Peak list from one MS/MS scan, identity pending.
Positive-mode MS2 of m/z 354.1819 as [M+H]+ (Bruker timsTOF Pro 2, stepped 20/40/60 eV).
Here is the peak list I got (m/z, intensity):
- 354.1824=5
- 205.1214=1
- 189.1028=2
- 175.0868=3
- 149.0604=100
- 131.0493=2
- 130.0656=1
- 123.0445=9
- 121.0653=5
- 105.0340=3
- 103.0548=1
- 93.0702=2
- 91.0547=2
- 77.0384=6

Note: [M+H]+ assumed; M = 354.1819 - 1.0073 = 353.1746 Da.
Within 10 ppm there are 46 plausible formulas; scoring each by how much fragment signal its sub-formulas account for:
C13H23N9OS 0.0 ppm, 100%
C17H24FN3O4 -1.3 ppm, 100%
C20H23N3O3 +1.9 ppm, 100%
C18H28NO4P -2.8 ppm, 100%
Equal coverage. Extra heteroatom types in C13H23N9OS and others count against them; C20H23N3O3 stands (+1.9 ppm, RDBE 11).
Fragment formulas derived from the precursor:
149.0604 C9H9O2+, loss of C11H15N3O
123.0445 C7H7O2+, loss of C13H17N3O
121.0653 C8H9O+, loss of C12H15N3O2
105.0340 C7H5O+, loss of C13H19N3O2
77.0384 C6H5+, loss of C14H19N3O3; phenyl
Here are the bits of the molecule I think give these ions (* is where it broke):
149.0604 *Cc1ccc2c(c1)OCCO2
Answer: C20H23N3O3, CN1C(=O)CC(CNCc2ccc3c(c2)OCCO3)C1c1ccncc1
